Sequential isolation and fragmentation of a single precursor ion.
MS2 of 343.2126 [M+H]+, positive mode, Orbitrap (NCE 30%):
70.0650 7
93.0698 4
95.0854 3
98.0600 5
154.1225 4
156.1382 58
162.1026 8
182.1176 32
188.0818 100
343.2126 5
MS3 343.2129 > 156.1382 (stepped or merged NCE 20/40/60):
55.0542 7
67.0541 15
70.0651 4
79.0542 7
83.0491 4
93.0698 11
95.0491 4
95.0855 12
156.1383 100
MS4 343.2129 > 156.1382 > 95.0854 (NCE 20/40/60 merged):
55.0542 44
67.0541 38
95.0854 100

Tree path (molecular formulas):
C19H27N4O2+ -(C10H9N3O)-> C9H18NO+ -(C2H7NO)-> C7H11+
FORMULA: C19H26N4O2
SMILES: CCn1ncc2ccc(NC(=O)N3CCCC3C3CCOCC3)cc21
